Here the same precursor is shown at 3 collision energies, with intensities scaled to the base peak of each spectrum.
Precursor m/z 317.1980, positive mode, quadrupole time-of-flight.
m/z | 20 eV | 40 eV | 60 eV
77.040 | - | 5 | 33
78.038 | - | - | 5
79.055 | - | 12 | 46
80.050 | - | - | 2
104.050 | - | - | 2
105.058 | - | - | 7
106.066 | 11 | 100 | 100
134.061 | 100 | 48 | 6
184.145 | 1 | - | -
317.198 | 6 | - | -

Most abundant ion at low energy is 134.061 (C8H8NO+); at high energy it is 106.066 (C7H8N+).
Question: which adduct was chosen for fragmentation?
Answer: [M+H]+
Question: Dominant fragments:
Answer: 134.061 C8H8NO+, 106.066 C7H8N+, 79.055 C6H7+, 77.040 C6H5+
Question: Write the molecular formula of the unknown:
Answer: C17H24N4O2
Question: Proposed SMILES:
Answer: CC(C)N1C(=O)NC2CN(C(=O)c3cc[nH]c3C3CC3)CCC21
